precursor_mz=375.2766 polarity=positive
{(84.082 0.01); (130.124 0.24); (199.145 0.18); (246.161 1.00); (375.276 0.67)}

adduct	[M+H]+
candidate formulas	C21H34N4O2 (+3.1 ppm), C21H42OS2 (+4.3 ppm), C14H31FN10O (+7.2 ppm); 17 CHNOPSFCl formulas within 10 ppm
formula	C21H34N4O2
groups	tertiary amine, aniline nitrogen, urea, benzene ring, piperidine, piperazine
name	4-ethoxy-N-{2-[4-(3-methylphenyl)piperazin-1-yl]ethyl}piperidine-1-carboxamide
smiles	CCOC1CCN(C(=O)NCCN2CCN(c3cccc(C)c3)CC2)CC1
instrument	Bruker timsTOF Pro 2
collision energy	20 eV
ccs	205.6
